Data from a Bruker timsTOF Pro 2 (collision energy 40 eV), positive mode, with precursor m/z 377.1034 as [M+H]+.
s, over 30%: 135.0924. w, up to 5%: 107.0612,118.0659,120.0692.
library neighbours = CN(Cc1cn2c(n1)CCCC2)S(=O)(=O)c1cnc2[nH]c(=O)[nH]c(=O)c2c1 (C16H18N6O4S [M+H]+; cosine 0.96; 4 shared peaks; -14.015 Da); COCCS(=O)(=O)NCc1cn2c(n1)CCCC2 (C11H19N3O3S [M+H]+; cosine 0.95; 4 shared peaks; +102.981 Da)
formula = C15H16N6O4S
fragments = 135.0924 C8H11N2+
smiles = O=c1[nH]c(=O)c2cc(S(=O)(=O)NCc3cn4c(n3)CCCC4)cnc2[nH]1
